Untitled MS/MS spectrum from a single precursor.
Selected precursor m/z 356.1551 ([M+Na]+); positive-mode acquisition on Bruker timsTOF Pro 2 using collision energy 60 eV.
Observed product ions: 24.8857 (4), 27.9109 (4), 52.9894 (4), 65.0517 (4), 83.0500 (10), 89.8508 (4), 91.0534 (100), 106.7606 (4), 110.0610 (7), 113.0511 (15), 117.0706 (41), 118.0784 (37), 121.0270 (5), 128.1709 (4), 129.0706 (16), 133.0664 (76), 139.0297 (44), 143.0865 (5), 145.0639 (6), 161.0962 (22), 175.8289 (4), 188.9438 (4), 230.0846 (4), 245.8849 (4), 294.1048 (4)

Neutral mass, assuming [M+Na]+: 356.1551 - 22.9892 = 333.1659 Da.
There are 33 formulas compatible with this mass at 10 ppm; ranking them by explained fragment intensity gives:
C18H21F2N3O +1.8 ppm, 90%
C13H19N9O2 -0.9 ppm, 87%
C16H26F2NO2P -3.1 ppm, 87%
C18H24FN3S -4.9 ppm, 86%
For C18H21F2N3O, m/z 113.0511 corresponds to C5H6FN2+; C13H19N9O2 offers no such fragment.
C18H21F2N3O explains the most fragment signal, so it is taken as the formula (+1.8 ppm, 9 rings plus double bonds).
Annotated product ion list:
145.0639 C10H9O+, loss of C8H12F2N3Na
139.0297 C6H4FN2O+, loss of C12H17FNNa
121.0270 C5H3N3O+, loss of C13H18F2Na
113.0511 C5H6FN2+, loss of C13H15FNNaO
110.0610 C6H8NO+, loss of C12H13F2N2Na
91.0534 C7H7+, loss of C11H14F2N3NaO; benzyl/tropylium
83.0500 C5H7O+, loss of C13H14F2N3Na
Matched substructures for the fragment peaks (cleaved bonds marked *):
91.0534 *C(*)c1ccccc1
On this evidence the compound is 1-(2,2-difluoroethyl)-5-(2,5-dimethyl-3-phenylpyrrolidine-1-carbonyl)-1H-pyrazole (C18H21F2N3O), SMILES n1(CC(F)F)nccc1C(=O)N1C(C)CC(c2ccccc2)C1C.
